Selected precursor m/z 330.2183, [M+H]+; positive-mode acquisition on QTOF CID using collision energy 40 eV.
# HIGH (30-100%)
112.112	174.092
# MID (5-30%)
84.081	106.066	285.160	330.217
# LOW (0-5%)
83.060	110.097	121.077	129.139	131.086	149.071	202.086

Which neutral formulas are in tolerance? C11H29ClFN7O (+1.2 ppm), C16H28FN3O3 (-1.4 ppm), C19H27N3O2 (+2.1 ppm), C12H24FN9O (+6.8 ppm); 19 CHNOPSFCl formulas within 10 ppm. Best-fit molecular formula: C19H27N3O2. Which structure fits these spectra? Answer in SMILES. CCN1CCC(NC(=O)Cc2ccc(N3CCCC3=O)cc2)CC1. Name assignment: N-(1-ethylpiperidin-4-yl)-2-[4-(2-oxopyrrolidin-1-yl)phenyl]acetamide.
